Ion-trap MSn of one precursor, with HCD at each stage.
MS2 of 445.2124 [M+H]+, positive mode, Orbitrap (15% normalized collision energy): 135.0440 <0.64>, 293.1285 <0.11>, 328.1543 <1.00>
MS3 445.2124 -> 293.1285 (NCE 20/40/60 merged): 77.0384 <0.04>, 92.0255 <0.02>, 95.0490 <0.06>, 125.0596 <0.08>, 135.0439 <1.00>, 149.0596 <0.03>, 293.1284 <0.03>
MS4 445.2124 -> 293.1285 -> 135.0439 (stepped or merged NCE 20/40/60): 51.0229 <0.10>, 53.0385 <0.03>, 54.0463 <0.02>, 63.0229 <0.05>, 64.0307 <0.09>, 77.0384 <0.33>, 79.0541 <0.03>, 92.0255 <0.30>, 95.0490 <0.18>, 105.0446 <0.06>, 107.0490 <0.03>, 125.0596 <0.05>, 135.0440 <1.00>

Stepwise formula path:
C27H29N2O4+ -(C9H12O2)-> C18H17N2O2+ -(C10H10N2)-> C8H7O2+
formula	C27H28N2O4
smiles	c12ccccc1[nH]cc2C(CNC(=O)c1ccc(OC)cc1)c1ccc(OCC)c(OC)c1
